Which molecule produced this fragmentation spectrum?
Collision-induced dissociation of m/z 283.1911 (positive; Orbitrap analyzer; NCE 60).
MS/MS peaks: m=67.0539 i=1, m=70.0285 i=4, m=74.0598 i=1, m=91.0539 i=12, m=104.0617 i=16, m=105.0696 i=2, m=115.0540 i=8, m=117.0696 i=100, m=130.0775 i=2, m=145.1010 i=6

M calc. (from [M+H]+): 283.1911 - 1.0073 = 282.1838 Da
Mass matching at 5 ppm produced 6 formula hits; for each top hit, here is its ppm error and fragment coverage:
C9H26N6O2S +0.1 ppm, 1%
C7H20F2N10 -0.8 ppm, 89%
C13H27FO5 -1.5 ppm, 0%
C17H22N4 -2.2 ppm, 96%
C16H26O4 +2.5 ppm, 20%
Chosen: C17H22N4. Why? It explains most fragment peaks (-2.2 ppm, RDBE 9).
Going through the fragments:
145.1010 C11H13+, loss of C6H10N4
117.0696 C9H9+, loss of C8H14N4
115.0540 C9H7+, loss of C8H16N4
104.0617 C8H8+, loss of C9H15N4
91.0539 C7H7+, loss of C10H16N4; benzyl/tropylium
Suggested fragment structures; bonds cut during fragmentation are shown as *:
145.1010 *Cc1ccc(C2CCC2)cc1
91.0539 *Cc1ccc(*)cc1
Formula C17H22N4 - structure c1nc2n(n1)CC(NCc1ccc(C3CCC3)cc1)CC2.
